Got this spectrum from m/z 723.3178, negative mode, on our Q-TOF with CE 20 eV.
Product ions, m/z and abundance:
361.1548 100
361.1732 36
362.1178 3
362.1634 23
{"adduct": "[2M-H]-", "formula": "C22H22N2O3", "fragments": "361.1548 C22H21N2O3-"}
